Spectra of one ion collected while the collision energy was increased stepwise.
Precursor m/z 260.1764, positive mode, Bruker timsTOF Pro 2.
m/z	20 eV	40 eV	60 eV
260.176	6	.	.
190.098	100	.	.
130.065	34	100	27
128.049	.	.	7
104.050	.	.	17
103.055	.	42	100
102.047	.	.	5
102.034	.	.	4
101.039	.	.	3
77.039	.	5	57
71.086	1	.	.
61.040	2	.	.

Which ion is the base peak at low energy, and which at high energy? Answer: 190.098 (C10H12N3O+) and 103.055 (C8H7+), respectively.
1. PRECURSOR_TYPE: [M+H]+
2. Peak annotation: 190.098 C10H12N3O+; 130.065 C9H8N+; 104.050 C7H6N+; 103.055 C8H7+; 77.039 C6H5+
3. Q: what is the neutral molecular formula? C15H21N3O
4. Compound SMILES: CCC(C)(C)NC(=O)NC(C)c1cccc(C#N)c1
5. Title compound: 1-[1-(3-cyanophenyl)ethyl]-3-(2-methylbutan-2-yl)urea
